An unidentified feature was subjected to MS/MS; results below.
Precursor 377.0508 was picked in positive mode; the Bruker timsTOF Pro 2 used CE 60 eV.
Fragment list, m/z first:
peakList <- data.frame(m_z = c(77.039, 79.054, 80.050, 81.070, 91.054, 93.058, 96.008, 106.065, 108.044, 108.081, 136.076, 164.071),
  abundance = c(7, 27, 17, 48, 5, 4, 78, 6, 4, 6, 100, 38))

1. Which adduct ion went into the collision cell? [M+H]+
2. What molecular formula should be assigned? C17H17BrN2O3
3. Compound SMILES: O=C(c1coc(C2CCCC2)n1)N1CCOc2ccc(Br)cc21
